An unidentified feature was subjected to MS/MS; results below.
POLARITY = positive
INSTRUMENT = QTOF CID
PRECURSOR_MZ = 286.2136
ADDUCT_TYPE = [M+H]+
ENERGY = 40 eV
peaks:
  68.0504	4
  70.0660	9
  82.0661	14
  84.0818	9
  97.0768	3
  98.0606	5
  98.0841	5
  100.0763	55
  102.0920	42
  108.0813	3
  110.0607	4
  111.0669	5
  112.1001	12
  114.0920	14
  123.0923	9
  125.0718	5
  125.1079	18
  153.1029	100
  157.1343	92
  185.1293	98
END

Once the [M+H]+ adduct is accounted for, M = 286.2136 - 1.0073 = 285.2063 Da.
Formula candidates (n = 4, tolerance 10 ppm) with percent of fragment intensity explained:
C14H27N3O3 +3.8 ppm, 92%
C12H24FN7 -4.9 ppm, 11%
C9H25F2N7O -8.9 ppm, 8%
C14H27N3O3 explains m/z 153.1029 as C8H13N2O+, a fragment for which C12H24FN7 has no subformula.
Formula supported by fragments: C14H27N3O3, +3.8 ppm, RDBE 3.
Explained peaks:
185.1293 C9H17N2O2+, loss of C5H11NO
157.1343 C8H17N2O+, loss of C6H11NO2
153.1029 C8H13N2O+, loss of C6H15NO2
125.1079 C7H13N2+, loss of C7H15NO3
114.0920 C6H12NO+, loss of C8H16N2O2
102.0920 C5H12NO+, loss of C9H16N2O2
100.0763 C5H10NO+, loss of C9H18N2O2
Portions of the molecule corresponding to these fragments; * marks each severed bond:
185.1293 *C(C)N1CCN(CCOC)C(=O)C1
153.1029 *CCN1CCN(C(*)C)CC1=O
102.0920 *C(=O)N(C)C(C)C
100.0763 *C(=O)N(C)C(C)C
The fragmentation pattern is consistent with COCCN1CCN(C(C)C(=O)N(C)C(C)C)CC1=O, formula C14H27N3O3.
Stereo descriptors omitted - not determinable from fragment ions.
